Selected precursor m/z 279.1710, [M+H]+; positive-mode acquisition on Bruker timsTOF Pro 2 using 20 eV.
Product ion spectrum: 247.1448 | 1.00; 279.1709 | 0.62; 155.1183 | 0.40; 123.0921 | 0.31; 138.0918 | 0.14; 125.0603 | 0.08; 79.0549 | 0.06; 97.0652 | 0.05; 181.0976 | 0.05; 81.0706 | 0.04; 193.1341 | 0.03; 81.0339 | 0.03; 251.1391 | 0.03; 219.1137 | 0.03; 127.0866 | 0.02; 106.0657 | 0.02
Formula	C15H22N2O3
Smiles	COCCC1(c2noc(C3CC4CCC3O4)n2)CCC1
